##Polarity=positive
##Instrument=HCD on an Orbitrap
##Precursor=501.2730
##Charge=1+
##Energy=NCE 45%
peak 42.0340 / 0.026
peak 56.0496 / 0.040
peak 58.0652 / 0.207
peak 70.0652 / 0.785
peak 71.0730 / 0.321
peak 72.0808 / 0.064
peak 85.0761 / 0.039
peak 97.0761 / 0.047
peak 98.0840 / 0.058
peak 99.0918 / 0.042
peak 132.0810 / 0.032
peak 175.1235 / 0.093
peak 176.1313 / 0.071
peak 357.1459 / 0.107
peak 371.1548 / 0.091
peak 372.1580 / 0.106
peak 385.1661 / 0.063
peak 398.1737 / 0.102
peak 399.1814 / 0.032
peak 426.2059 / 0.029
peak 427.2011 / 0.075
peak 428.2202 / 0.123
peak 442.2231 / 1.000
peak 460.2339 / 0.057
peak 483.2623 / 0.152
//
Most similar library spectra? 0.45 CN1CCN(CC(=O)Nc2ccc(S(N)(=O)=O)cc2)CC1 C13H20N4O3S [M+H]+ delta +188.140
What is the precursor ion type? [M+H]+
Give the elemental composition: C27H32N8O2
Anyone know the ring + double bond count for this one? 16
2D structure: c1(Nc2ncc3c(=O)n(CC=C)n(-c4cccc(C(C)(C)O)n4)c3n2)ccc(N2CCN(C)CC2)cc1
